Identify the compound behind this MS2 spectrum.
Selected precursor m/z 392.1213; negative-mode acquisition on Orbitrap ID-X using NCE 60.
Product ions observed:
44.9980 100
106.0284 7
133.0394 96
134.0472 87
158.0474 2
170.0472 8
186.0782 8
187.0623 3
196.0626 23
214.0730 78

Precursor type [M+HCOO]-; M(neutral) = 392.1213 - 44.9982 = 347.1231 Da.
Elemental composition C15H17N5O5 (+0.4 ppm, RDBE 10), picked from 36 formulas within 5 ppm.
Fragments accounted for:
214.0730 C10H8N5O-, loss of C6H10O6
196.0626 C10H6N5-, loss of C6H12O7
186.0782 C9H8N5-, loss of C7H10O7
134.0472 C5H4N5-, loss of C11H14O7; deprotonated adenine
133.0394 C5H3N5-, loss of C11H15O7
Structural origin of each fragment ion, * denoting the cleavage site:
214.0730 *n1cnc2c(NCc3ccco3)ncnc21
134.0472 *Nc1ncnc2c1ncn2*
133.0394 *Nc1ncnc2c1ncn2*
NP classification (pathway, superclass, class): Alkaloids / Pseudoalkaloids
Family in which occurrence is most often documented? Arecaceae
Taken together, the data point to Kinetin riboside (C15H17N5O5; C(O)C1OC(n2cnc3c(NCc4ccco4)ncnc32)C(O)C1O).
